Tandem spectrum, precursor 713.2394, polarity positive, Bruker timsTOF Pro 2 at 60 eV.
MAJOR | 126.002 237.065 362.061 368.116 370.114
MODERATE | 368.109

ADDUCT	[2M+Na]+
FORMULA	C18H20ClN3O2
